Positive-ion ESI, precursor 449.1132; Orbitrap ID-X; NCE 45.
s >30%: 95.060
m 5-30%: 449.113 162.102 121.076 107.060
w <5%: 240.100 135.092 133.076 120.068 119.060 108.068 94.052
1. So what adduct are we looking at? [M+H]+
2. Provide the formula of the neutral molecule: C20H24N4O2S3
3. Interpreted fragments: 162.102 C9H12N3+; 121.076 C7H9N2+; 119.060 C7H7N2+; 107.060 C6H7N2+; 95.060 C5H7N2+
4. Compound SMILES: CC(C)(C)c1csc(-c2csc(S(=O)(=O)N3CCN(c4ccccn4)CC3)c2)n1
5. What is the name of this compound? 1-{[4-(4-TERT-BUTYL-1,3-THIAZOL-2-YL)THIOPHEN-2-YL]SULFONYL}-4-(PYRIDIN-2-YL)PIPERAZINE
